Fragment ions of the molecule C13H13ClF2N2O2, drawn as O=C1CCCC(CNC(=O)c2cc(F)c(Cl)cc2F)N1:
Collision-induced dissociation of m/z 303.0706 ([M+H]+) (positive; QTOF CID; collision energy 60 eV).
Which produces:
strong (>30%): 146.981 [C6H2ClF2+] 174.976 [C7H2ClF2O+]
medium (5-30%): 96.984 112.013 [C6H2F2+]
weak (<5%): 67.054 [C5H7+] 70.066 [C4H8N+] 215.019 [C9H6ClF2N2+]
